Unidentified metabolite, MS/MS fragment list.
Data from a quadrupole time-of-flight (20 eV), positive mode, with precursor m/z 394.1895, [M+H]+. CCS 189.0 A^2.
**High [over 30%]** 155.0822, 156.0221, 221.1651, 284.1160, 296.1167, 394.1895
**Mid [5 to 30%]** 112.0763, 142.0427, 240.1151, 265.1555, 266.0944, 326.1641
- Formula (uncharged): C20H28ClN3O3
- What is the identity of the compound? 10-(4-chloro-1-ethyl-1H-pyrrole-2-carbonyl)-7-cyclopropanecarbonyl-3-oxa-7,10-diazaspiro[5.6]dodecane
- Output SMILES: CCn1cc(Cl)cc1C(=O)N1CCN(C(=O)C2CC2)C2(CCOCC2)CC1
